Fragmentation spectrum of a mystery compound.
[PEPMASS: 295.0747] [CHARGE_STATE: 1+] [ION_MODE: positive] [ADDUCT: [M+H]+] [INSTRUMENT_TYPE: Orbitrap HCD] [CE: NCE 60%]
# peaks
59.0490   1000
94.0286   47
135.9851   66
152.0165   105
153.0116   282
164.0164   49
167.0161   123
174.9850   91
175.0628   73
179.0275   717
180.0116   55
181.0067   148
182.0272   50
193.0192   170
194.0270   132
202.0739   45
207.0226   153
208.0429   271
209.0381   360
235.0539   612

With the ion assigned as [M+H]+, the free molecule has mass 295.0747 - 1.0073 = 294.0674.
Searched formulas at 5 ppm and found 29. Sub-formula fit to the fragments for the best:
C13H14N2O4S 0.0 ppm, 100%
C7H13F3N2O7 -0.2 ppm, 84%
C11H8F2N6O2 -0.9 ppm, 67%
C8H15ClN6O2S +2.9 ppm, 69%
C7H13F3N2O7 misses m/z 153.0116; C13H14N2O4S gets it as C6H5N2OS+.
Final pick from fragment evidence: C13H14N2O4S, at 0.0 ppm, RDBE 8.
Product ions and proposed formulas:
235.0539 C11H11N2O2S+, loss of C2H4O2
209.0381 C9H9N2O2S+, loss of C4H6O2
207.0226 C9H7N2O2S+, loss of C4H8O2
193.0192 C9H7NO2S+, loss of C4H8NO2
179.0275 C8H7N2OS+, loss of C5H8O3
153.0116 C6H5N2OS+, loss of C7H10O3
59.0490 C3H7O+, loss of C10H8N2O3S
These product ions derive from COC(C)C(=O)Nc1nc2cc3c(cc2s1)OCCO3, molecular formula C13H14N2O4S.
